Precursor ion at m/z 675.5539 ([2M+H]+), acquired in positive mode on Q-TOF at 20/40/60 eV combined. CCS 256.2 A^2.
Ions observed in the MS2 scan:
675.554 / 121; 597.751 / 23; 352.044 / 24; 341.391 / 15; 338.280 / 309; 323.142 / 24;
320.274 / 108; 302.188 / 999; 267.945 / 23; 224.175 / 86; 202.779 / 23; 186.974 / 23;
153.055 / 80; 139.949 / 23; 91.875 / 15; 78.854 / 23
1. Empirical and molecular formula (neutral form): C19H35N3O2
2. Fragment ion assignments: 338.280 C19H36N3O2+; 224.175 C12H22N3O+
3. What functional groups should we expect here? amide, alcohol, tertiary amine, piperazine, pyrrolidine
4. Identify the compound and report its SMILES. CC(C)N1CCN(C2CCN(C(=O)CC3(O)CCCCC3)C2)CC1
5. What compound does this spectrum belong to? 2-(1-hydroxycyclohexyl)-1-{3-[4-(propan-2-yl)piperazin-1-yl]pyrrolidin-1-yl}ethan-1-one
